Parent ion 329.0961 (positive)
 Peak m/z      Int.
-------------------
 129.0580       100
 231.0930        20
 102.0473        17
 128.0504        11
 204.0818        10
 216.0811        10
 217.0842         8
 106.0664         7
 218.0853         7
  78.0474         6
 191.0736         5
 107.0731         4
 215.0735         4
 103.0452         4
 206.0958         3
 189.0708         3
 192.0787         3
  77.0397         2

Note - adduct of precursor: [M+H]+. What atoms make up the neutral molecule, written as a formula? C17H16N2O3S. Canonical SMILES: O=S(=O)(Nc1cccc(COC)c1)c1ccc2ncccc2c1. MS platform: Bruker timsTOF Pro 2. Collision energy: 60 eV. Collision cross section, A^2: 174.8.
